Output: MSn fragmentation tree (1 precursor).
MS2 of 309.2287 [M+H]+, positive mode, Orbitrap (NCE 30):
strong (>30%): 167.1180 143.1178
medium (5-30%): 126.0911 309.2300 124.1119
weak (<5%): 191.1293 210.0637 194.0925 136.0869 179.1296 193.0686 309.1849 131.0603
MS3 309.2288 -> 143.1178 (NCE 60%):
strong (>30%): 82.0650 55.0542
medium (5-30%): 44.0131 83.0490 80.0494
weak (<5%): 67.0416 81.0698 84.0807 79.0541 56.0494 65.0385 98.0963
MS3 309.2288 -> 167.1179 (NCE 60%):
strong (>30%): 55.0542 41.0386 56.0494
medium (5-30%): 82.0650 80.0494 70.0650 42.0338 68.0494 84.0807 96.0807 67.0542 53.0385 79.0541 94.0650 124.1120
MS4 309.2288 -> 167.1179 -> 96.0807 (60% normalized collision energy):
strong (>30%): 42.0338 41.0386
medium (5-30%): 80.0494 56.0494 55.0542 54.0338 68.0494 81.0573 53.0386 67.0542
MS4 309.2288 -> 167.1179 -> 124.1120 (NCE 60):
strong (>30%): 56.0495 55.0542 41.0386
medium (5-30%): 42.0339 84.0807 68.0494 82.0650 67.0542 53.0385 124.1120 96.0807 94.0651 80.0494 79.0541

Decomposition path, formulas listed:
C16H29N4O2+ -(C9H14N2O)-> C7H15N2O+
C16H29N4O2+ -(C7H14N2O)-> C9H15N2O+ -(C3H5NO)-> C6H10N+
C16H29N4O2+ -(C7H14N2O)-> C9H15N2O+ -(CHNO)-> C8H14N+
Provide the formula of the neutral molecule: C16H28N4O2. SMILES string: NC(=O)CC1CCN(C(=O)NC2CCN(C3CC3)CC2)CC1.
